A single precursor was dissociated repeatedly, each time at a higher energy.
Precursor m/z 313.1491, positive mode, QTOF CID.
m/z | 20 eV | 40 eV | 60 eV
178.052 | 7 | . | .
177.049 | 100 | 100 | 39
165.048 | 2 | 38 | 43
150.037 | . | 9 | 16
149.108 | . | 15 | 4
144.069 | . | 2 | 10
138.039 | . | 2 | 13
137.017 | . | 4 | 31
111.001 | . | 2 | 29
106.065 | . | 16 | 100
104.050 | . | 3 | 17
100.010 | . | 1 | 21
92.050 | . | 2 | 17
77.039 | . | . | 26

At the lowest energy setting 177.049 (C9H9N2S+) is the base peak; at the highest, 106.065 (C7H8N+) is.
adduct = [M+H]+
fragments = 177.049 C9H9N2S+; 165.048 C8H9N2S+; 149.108 C9H13N2+; 137.017 C6H5N2S+; 106.065 C7H8N+; 104.050 C7H6N+; 92.050 C6H6N+; 77.039 C6H5+
formula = C17H20N4S
name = ({6-cyclopropylimidazo[2,1-b][1,3]thiazol-5-yl}methyl)(methyl)[2-(pyridin-4-yl)ethyl]amine
smiles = CN(CCc1ccncc1)Cc1c(C2CC2)nc2sccn12
